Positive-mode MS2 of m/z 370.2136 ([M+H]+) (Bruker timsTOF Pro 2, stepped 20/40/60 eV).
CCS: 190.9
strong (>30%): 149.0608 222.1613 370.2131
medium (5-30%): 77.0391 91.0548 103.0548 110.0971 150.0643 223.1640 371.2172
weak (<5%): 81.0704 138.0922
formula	C21H27N3O3
groups	amide; phenol; benzene ring; pyrrolidine
smiles	C1CCC2CN(C(=O)c3cc(CC)ccc3O)CC12c1nc(C(C)C)no1
name	2-[(3aS,6aS)-3a-[3-(propan-2-yl)-1,2,4-oxadiazol-5-yl]-octahydrocyclopenta[c]pyrrole-2-carbonyl]-4-ethylphenol
